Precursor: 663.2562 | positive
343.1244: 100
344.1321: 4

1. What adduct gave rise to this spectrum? [2M+Na]+
2. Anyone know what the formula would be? C17H18F2N2O2
3. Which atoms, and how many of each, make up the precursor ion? C34H36F4N4NaO4+
4. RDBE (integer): 9
5. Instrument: Bruker timsTOF Pro 2
6. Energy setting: 20 eV
7. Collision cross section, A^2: 239.0
